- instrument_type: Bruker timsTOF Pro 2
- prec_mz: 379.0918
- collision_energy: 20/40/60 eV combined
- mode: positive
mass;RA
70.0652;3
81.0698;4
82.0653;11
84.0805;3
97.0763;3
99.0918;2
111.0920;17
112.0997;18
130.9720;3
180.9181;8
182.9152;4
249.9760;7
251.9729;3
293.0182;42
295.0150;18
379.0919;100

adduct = [M+H]+
formula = C15H23ClN2O3S2
smiles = O=S(=O)(c1ccc(Cl)s1)N1CCCN(CCC2CCCO2)CC1
